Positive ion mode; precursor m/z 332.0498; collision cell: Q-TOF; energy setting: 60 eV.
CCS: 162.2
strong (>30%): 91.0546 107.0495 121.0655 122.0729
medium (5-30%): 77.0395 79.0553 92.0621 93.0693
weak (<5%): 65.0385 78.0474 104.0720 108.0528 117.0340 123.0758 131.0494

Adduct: [M+H]+
Fragments: 122.0729 C8H10O+; 121.0655 C8H9O+; 91.0546 C7H7+
Diagnostic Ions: 91.0546 = benzyl/tropylium; 77.0395 = phenyl
Formula: C13H18BrNO4
Smiles: COCC(=O)N(C)C(CO)c1cc(OC)ccc1Br
